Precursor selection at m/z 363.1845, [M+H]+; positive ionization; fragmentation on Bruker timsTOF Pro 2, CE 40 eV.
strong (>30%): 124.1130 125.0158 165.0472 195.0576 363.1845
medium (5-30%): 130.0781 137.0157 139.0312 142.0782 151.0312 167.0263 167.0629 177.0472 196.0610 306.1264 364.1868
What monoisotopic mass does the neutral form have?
362.1761
Note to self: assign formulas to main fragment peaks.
195.0576 C11H12ClO+; 165.0472 C10H10Cl+; 151.0312 C9H8Cl+; 125.0158 C7H6Cl+; 124.1130 C8H14N+
Which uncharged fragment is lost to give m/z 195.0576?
C9H16N2O
Chemical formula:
C20H27ClN2O2
Total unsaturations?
8
What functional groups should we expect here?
amide, tertiary amine, benzene ring, piperidine, aryl chloride
What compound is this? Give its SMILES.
O=C(NC1CCN(C2CC2)CC1)C1(c2ccc(Cl)cc2)CCOCC1
